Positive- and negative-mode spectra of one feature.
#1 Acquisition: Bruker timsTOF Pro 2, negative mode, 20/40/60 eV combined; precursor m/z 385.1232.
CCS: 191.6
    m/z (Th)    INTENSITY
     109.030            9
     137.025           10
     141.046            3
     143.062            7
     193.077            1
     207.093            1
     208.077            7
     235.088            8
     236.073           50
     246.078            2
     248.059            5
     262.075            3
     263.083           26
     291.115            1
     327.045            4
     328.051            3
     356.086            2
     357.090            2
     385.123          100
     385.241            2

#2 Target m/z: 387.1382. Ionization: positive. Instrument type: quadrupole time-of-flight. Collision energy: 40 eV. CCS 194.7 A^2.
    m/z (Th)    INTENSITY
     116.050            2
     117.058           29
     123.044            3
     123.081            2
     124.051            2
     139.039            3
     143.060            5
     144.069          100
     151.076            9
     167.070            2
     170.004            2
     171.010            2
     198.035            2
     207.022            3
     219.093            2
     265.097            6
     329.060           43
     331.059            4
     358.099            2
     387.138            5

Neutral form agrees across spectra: 386.1305 from 385.1232 as [M-H]-; 386.1309 from 387.1382 as [M+H]+.
Q: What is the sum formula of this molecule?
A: C20H22N2O4S
Q: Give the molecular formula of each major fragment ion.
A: from the [M-H]- precursor, 327.045 C16H11N2O4S-; 143.062 C9H7N2-
Q: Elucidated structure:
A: CCOc1cc(S(=O)(=O)Nc2cnc3ccccc3c2)c(OCC)cc1C
Q: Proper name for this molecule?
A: 2,5-diethoxy-4-methyl-N-(quinolin-3-yl)benzene-1-sulfonamide
